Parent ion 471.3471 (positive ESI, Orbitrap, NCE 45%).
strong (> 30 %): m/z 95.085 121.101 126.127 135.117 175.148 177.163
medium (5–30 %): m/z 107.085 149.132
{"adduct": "[M+H]+", "candidate_formulas": "C30H46O4 (+0.5 ppm), C25H46F4O3 (+3.2 ppm), C21H45F3N6S (+4.2 ppm); 24 CHNOPSFCl formulas within 5 ppm", "formula": "C30H46O4", "class": "Triterpenoids", "np_class": "Terpenoids; Triterpenoids", "smiles": "C12(C)CCC(C)(C(=O)O)CC1C1=CC(=O)C3C4(C)CCC(O)C(C)(C)C4CCC3(C)C1(C)CC2", "reported_from": "Glycyrrhiza uralensis, Glycyrrhiza glabra, Glycyrrhiza inflata"}
